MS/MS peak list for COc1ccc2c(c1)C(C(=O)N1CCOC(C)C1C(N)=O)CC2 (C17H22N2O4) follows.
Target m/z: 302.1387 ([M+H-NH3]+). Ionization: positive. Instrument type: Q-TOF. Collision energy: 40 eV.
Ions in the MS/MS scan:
**+++ (30-100%)** 147.0809
**++ (5-30%)** 91.0546, 100.0759
**+ (0-5%)** 107.0498, 115.0547, 117.0708, 119.0857, 132.0578
Ion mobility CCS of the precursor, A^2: 166.9
